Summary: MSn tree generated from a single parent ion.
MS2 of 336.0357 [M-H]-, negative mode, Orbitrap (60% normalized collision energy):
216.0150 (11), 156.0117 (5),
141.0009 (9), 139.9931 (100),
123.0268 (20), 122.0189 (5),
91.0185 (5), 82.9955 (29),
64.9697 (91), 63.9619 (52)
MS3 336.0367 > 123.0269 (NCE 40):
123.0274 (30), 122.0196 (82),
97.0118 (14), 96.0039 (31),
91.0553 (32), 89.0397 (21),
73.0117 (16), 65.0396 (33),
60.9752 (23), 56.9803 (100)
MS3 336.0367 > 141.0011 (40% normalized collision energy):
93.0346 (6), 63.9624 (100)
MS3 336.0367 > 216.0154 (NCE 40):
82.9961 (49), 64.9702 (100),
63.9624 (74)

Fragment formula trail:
C15H14NO4S2- -(C8H7NO4S)-> C7H7S-
C15H14NO4S2- -(C9H9NO2S)-> C6H5O2S-
C15H14NO4S2- -(C7H4O2)-> C8H10NO2S2-
Formula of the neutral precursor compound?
C15H15NO4S2
Molecular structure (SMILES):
O=C(O)c1ccc(S(=O)(=O)N2CCCC2c2ccsc2)cc1
